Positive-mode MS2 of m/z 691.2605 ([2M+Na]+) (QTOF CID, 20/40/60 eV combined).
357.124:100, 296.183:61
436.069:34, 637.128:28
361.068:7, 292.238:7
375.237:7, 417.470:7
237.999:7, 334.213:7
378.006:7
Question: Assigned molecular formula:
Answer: C17H22N2O3S
